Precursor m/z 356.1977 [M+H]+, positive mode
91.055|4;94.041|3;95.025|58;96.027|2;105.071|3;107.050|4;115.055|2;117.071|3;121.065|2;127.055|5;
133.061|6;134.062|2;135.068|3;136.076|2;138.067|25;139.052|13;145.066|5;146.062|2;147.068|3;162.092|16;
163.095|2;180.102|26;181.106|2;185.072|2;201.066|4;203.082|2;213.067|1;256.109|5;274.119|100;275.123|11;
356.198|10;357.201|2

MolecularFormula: C20H25N3O3
Major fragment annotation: 274.119 C14H16N3O3+, 256.109 C14H14N3O2+, 180.102 C10H14NO2+, 162.092 C10H12NO+, 145.066 C10H9O+, 138.067 C6H8N3O+, 127.055 C10H7+, 95.025 C4H3N2O+
2D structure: O=C(c1ccn(C2CCCCC2)n1)N1CCOC(c2cccc(O)c2)C1
Annotated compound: 3-[4-(1-cyclohexyl-1H-pyrazole-3-carbonyl)morpholin-2-yl]phenol
Instrument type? Bruker timsTOF Pro 2
Which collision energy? stepped 20/40/60 eV
CCS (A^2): 188.2
